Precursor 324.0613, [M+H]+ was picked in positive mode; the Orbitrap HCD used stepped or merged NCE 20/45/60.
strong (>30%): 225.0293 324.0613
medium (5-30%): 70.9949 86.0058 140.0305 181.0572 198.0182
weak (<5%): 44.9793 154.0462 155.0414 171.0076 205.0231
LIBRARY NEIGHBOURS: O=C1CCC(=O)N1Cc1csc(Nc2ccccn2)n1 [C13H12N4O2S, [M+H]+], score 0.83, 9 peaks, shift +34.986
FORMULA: C14H11F2N3O2S
FRAGMENTS: 225.0293 C10H7F2N2S+, 86.0058 C3H4NS+
SMILES: O=C1CCC(=O)N1Cc1csc(Nc2c(F)cccc2F)n1
